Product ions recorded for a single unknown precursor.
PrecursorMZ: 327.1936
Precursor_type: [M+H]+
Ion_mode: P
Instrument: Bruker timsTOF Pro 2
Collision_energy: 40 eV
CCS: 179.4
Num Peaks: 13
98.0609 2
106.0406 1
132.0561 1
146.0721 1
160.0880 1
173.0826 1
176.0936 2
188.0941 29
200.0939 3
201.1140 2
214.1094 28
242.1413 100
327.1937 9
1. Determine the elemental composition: C17H22N6O
2. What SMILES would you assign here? Cc1ccn(-c2ccc(N3CCCC(N4CCCC4=O)C3)nn2)n1
3. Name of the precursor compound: 1-{1-[6-(3-methyl-1H-pyrazol-1-yl)pyridazin-3-yl]piperidin-3-yl}pyrrolidin-2-one
